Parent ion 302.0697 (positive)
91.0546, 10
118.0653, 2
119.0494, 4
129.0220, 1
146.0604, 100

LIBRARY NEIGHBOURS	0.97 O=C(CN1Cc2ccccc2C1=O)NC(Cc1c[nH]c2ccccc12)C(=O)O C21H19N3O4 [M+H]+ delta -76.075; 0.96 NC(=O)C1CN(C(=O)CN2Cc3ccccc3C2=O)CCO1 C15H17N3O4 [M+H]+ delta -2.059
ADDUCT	[M+H]+
FORMULA	C15H12ClN3O2
PRECURSOR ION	C15H13ClN3O2+
FRAGMENTS	146.0604 C9H8NO+; 119.0494 C8H7O+; 91.0546 C7H7+
DIAGNOSTIC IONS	91.0546 = benzyl/tropylium
SMILES	O=C(CN1Cc2ccccc2C1=O)Nc1ccc(Cl)cn1
INSTRUMENT	Bruker timsTOF Pro 2
COLLISION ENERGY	40 eV
CCS	167.9
